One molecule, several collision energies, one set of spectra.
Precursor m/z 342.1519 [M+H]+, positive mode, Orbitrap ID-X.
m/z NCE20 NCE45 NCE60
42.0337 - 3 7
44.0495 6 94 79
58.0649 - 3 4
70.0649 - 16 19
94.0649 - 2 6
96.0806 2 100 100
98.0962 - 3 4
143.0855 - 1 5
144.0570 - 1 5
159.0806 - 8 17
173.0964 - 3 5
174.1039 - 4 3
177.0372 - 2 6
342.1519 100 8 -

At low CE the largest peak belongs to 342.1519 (C20H24NO2S+); by high CE, 96.0806 (C6H10N+) is largest.
Fragments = 159.0806 C11H11O+, 96.0806 C6H10N+, 70.0649 C4H8N+, 44.0495 C2H6N+
Formula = C20H23NO2S
Smiles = COc1ccc2c(c1)C(C1CCN(C)CC1)Oc1ccccc1S2
